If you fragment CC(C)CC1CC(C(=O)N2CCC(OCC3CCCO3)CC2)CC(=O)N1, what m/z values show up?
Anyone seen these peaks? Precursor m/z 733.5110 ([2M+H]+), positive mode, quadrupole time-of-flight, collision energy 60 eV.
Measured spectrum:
<peaks>
367.2598;100
265.1911;78
209.1297;16
186.1489;14
182.1176;31
165.0940;5
154.1218;6
84.0818;17
</peaks>
Ion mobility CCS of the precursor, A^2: 280.2
